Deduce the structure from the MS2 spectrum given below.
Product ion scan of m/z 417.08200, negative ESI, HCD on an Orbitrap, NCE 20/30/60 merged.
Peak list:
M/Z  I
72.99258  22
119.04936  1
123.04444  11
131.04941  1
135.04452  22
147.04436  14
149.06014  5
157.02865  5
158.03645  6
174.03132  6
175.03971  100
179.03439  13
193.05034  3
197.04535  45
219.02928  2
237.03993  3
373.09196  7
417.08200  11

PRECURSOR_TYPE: [M-H]-. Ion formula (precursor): C20H17O10-. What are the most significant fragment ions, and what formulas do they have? 373.09196 C19H17O8-, 197.04535 C9H9O5-, 179.03439 C9H7O4-, 175.03971 C10H7O3-, 147.04436 C9H7O2-, 135.04452 C8H7O2-, 123.04444 C7H7O2-, 72.99258 C2HO3-. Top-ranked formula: C20H18O10. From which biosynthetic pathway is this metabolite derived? Shikimates and Phenylpropanoids; Phenylpropanoids (C6-C3). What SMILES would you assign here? O=C(O)Cc1c(C=CC(=O)OC(Cc2ccc(O)c(O)c2)C(=O)O)ccc(O)c1O. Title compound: Salvianolic acid D. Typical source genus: Salvia.
